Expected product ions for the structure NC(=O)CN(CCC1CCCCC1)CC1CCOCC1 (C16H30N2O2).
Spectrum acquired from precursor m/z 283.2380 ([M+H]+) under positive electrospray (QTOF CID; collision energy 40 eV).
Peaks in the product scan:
High (30-100%): 97.0650 [C6H9O+] / 99.0807 [C6H11O+] / 142.1233 [C8H16NO+]
Mid (5-30%): 67.0544 [C5H7+] / 69.0699 [C5H9+] / 79.0542 [C6H7+] / 81.0700 [C6H9+] / 128.1073 [C7H14NO+] / 238.2165 [C15H28NO+]
Collision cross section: 175.5
